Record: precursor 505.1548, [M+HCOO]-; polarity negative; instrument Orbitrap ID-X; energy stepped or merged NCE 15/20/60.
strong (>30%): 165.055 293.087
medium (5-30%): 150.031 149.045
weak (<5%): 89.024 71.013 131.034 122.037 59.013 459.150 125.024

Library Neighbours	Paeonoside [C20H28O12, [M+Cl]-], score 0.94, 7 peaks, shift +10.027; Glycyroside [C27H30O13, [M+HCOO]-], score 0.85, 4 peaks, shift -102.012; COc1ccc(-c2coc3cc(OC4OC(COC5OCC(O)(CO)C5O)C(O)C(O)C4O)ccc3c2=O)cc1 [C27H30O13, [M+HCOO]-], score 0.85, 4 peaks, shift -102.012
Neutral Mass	460.1581
Formula	C20H28O12
Precursor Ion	C21H29O14-
Name	Paeonolide
Smiles	COc1ccc(C(C)=O)c(OC2OC(COC3OCC(O)C(O)C3O)C(O)C(O)C2O)c1
